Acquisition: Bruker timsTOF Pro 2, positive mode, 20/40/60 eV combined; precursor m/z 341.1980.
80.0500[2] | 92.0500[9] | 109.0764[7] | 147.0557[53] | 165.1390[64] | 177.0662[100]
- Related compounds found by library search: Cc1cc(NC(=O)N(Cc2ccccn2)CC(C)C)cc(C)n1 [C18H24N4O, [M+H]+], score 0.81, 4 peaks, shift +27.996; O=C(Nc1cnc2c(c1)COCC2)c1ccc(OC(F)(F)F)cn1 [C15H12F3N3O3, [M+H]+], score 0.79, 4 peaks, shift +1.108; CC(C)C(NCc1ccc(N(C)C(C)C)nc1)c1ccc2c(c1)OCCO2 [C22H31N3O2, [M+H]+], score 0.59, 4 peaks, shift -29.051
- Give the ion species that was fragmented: [M+H]+
- MolecularFormula: C19H24N4O2
- Proposed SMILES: CC(C)CN(Cc1ccccn1)C(=O)Nc1cnc2c(c1)COCC2
